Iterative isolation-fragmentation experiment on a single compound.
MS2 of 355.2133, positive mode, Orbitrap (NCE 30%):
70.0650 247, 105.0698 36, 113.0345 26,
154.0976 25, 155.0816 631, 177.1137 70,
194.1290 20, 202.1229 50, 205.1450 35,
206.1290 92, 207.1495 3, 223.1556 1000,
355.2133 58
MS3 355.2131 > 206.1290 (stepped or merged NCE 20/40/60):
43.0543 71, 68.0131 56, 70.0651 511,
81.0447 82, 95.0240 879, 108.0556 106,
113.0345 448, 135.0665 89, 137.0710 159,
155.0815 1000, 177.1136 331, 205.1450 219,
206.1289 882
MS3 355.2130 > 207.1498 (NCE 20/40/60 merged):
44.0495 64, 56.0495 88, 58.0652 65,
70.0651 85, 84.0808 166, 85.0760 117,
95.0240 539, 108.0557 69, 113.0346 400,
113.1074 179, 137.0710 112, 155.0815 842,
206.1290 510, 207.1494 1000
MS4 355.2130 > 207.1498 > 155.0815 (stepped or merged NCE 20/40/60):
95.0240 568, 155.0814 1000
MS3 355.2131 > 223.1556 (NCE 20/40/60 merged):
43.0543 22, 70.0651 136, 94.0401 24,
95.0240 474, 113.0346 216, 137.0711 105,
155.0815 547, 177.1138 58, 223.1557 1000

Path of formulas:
C20H27N4O2+ -(C9H11NO)-> C11H16N3O+
C20H27N4O2+ -(C9H8O)-> C11H19N4O+
Adduct	[M+H]+
Formula	C20H26N4O2
Name	N-[1-(3-phenylpropanoyl)pyrrolidin-3-yl]-1-(propan-2-yl)-1H-imidazole-4-carboxamide
Smiles	CC(C)n1cnc(C(=O)NC2CCN(C(=O)CCc3ccccc3)C2)c1
